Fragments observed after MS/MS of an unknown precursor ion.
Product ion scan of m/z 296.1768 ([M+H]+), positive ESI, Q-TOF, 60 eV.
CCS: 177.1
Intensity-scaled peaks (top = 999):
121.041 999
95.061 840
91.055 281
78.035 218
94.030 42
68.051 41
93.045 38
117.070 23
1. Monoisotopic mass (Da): 295.1685
2. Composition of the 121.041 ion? C6H5N2O+
3. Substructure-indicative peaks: 91.055 = benzyl/tropylium
4. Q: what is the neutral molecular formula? C18H21N3O
5. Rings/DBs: 10
6. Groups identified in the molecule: urea; benzene ring; pyridine
7. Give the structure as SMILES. O=C(Nc1cccnc1)NC(c1ccccc1)C1CCCC1
